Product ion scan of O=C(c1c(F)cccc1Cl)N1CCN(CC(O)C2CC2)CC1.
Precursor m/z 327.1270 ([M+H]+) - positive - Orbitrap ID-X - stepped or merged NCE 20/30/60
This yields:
           Peak m/z  Relative intensity          annotation
-----------------------------------------------------------
             67.054                0.03               C5H7+
            156.985                1.00           C7H3ClFO+
            200.027                0.04          C9H8ClFNO+
            226.043                0.16        C11H10ClFNO+
            255.070                0.04       C12H13ClFN2O+
            266.074                0.13        C14H14ClFNO+
            309.117                0.69       C16H19ClFN2O+
            327.127                0.33      C16H21ClFN2O2+
